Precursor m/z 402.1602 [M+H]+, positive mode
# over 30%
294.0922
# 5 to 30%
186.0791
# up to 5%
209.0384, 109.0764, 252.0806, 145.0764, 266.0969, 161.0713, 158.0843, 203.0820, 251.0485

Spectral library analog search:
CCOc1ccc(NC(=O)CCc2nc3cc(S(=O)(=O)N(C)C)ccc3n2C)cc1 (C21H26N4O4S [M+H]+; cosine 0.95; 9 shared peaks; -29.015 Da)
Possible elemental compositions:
C19H23N5O3S (+1.9 ppm), C12H17F6N9 (+4.5 ppm), C18H28Cl2F3NO (+7.3 ppm), C14H28ClN3O8 (-8.9 ppm), C13H28FN5O4S2 (-9.4 ppm); 119 CHNOPSFCl formulas within 10 ppm
What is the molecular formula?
C19H23N5O3S
Proposed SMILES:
Cc1cccnc1NC(=O)CCc1nc2cc(S(=O)(=O)N(C)C)ccc2n1C
Which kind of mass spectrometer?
Bruker timsTOF Pro 2
Energy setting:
40 eV
CCS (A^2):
197.0
